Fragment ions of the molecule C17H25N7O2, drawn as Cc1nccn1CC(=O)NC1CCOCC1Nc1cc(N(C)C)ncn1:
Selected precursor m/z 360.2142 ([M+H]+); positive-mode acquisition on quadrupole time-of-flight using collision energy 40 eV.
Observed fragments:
+++, above 30% of base peak: [238.167 [C11H20N5O+], 221.140 [C11H17N4O+], 123.056 [C6H7N2O+]]
++, 5-30%: [264.146 [C12H18N5O2+], 191.130 [C10H15N4+], 166.098 [C8H12N3O+], 139.099 [C6H11N4+], 95.061 [C5H7N2+]]
+, below 5%: [250.166 [C12H20N5O+], 193.110 [C9H13N4O+], 179.095, 151.099 [C7H11N4+]]
Ion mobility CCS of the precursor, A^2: 191.9
